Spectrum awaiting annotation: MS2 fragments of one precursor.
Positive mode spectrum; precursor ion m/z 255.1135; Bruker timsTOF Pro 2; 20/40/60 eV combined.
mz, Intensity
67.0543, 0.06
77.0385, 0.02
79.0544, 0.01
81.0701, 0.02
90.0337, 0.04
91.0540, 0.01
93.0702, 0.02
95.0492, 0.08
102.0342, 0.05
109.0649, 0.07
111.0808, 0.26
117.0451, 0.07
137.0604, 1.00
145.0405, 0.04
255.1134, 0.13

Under [M+H]+, neutral M equals 255.1135 - 1.0073 = 254.1062 Da.
10 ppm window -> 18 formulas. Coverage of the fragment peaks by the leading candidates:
C12H15FN2O3 -1.8 ppm, 97%
C15H14N2O2 +2.7 ppm, 97%
C13H19O3P -3.8 ppm, 88%
C14H19ClO2 -4.5 ppm, 88%
Fragment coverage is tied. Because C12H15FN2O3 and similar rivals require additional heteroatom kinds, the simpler C15H14N2O2 is chosen (+2.7 ppm; RDBE 10).
Explained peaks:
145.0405 C8H5N2O+, loss of C7H10O
137.0604 C8H9O2+, loss of C7H6N2
117.0451 C7H5N2+, loss of C8H10O2
111.0808 C7H11O+, loss of C8H4N2O
109.0649 C7H9O+, loss of C8H6N2O
102.0342 C7H4N+, loss of C8H11NO2
95.0492 C6H7O+, loss of C9H8N2O
90.0337 C6H4N+, loss of C9H11NO2
67.0543 C5H7+, loss of C10H8N2O2
Our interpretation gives N-(3-cyanophenyl)-2,4,5-trimethylfuran-3-carboxamide (C15H14N2O2): c1(C)c(C)oc(C)c1C(=O)Nc1cccc(C#N)c1
